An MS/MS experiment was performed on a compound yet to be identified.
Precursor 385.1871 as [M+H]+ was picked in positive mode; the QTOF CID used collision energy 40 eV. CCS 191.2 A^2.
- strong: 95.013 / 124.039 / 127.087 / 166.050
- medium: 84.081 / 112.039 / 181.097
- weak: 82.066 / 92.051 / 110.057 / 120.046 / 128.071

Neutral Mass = 384.1798
Fragments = 166.050 C8H8NO3+, 127.087 C6H11N2O+, 124.039 C6H6NO2+, 112.039 C5H6NO2+, 95.013 C5H3O2+
Diagnostic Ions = 84.081 = tetrahydropyridinium (piperidine type)
Formula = C20H24N4O4
Rdbe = 11
Groups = amide, urea, benzene ring, piperidine, furan
Smiles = O=C(CCNC(=O)c1ccco1)NC1CCN(C(=O)Nc2ccccc2)CC1
